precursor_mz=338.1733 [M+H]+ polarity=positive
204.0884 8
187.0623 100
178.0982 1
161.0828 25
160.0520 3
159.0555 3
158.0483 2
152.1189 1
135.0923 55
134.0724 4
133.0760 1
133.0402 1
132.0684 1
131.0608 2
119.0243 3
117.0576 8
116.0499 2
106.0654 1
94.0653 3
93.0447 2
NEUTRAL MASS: 337.1651
FORMULA: C17H19N7O
SMILES: Cn1ncc2c1CCCC2NC(=O)Nc1ccc(-n2cccn2)nc1
NAME: 3-(1-methyl-4,5,6,7-tetrahydro-1H-indazol-4-yl)-1-[6-(1H-pyrazol-1-yl)pyridin-3-yl]urea
INSTRUMENT: Bruker timsTOF Pro 2
COLLISION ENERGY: 40 eV
CCS: 185.8
